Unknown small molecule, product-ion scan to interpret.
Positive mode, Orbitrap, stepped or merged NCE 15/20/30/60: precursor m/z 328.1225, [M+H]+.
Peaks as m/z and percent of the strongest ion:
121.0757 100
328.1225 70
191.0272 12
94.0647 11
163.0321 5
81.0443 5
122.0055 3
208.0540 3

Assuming [M+H]+, subtracting the adduct gives 328.1225 - 1.0073 = 327.1152 Da for the neutral.
Taking C16H17N5OS from the 25 candidates at 5 ppm (-0.5 ppm error, RDBE 11).
Subformula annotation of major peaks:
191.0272 C9H7N2OS+, loss of C7H11N3
163.0321 C8H7N2S+, loss of C8H11N3O
121.0757 C7H9N2+, loss of C9H9N3OS
94.0647 C6H8N+, loss of C10H10N4OS
81.0443 C4H5N2+, loss of C12H13N3OS
Substructure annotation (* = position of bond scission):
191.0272 *C(=O)c1sc(-n2cccc2)nc1C
163.0321 *c1sc(-n2cccc2)nc1C
121.0757 *C1CCn2nccc2C1
It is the C16H17N5OS compound drawn as Cc1nc(-n2cccc2)sc1C(=O)NC1CCn2nccc2C1.
